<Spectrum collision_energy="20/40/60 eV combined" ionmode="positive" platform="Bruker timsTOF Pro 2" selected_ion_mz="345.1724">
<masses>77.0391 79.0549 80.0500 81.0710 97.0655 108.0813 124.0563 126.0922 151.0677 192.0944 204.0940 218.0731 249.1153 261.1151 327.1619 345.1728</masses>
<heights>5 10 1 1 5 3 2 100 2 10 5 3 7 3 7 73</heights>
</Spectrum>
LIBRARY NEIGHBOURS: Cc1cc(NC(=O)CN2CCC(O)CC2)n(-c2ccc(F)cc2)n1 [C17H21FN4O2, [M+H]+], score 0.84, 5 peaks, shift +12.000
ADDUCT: [M+H]+
NEUTRAL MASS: 344.1649
FORMULA: C18H21FN4O2
FRAGMENTS: 327.1619 C18H20FN4O+; 249.1153 C12H14FN4O+; 204.0940 C11H11FN3+; 192.0944 C10H11FN3+; 126.0922 C7H12NO+; 108.0813 C7H10N+; 97.0655 C6H9O+; 77.0391 C6H5+
NEUTRAL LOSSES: H2O (water) to 327.1619
SMILES: Cc1cc(NC(=O)CN2CC3C(CO)C3C2)n(-c2ccc(F)cc2)n1
